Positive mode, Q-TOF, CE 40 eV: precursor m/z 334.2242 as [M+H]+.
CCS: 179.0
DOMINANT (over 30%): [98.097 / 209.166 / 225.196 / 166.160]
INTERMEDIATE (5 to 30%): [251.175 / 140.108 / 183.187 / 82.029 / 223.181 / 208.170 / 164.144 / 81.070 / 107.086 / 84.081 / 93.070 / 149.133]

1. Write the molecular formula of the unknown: C17H27N5O2
2. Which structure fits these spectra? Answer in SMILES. CC(=O)N1CCCCCC1C1CCN(C(=O)c2cnnn2C)CC1
